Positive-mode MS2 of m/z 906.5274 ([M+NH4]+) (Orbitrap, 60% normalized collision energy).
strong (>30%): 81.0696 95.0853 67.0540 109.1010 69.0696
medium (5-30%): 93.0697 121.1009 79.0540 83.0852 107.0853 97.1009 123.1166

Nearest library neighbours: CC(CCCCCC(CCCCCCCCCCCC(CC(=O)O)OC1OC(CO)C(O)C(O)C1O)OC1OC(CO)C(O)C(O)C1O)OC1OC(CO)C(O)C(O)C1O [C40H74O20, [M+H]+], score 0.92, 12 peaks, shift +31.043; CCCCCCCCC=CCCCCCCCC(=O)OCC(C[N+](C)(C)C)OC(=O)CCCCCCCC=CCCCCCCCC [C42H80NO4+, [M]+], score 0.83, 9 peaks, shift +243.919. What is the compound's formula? C41H76O20. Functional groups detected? ester, alcohol, methoxy, glycoside, long alkyl chain. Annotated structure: C(CCCCCCCCCC(CCCCCC(C)OC1OC(CO)C(O)C(O)C1O)OC1OC(CO)C(O)C(O)C1O)CC(CC(=O)OC)OC1OC(CO)C(O)C(O)C1O.
